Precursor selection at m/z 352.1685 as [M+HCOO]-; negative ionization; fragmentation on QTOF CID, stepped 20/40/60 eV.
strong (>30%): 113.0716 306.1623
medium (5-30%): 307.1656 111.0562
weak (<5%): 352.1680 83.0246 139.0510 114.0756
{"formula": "C16H22FN3O2", "groups": "amide; urea; benzene ring; aryl fluoride", "smiles": "CC(C)(CNC(=O)NCC(=O)NC1CC1)c1ccc(F)cc1", "name": "N-cyclopropyl-2-({[2-(4-fluorophenyl)-2-methylpropyl]carbamoyl}amino)acetamide"}
